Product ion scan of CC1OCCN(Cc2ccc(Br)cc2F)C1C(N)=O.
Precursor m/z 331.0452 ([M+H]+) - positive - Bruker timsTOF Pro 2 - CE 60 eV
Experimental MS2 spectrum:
**S (> 30 %)** 108.0375, 186.9563
**M (5–30 %)** 107.0297
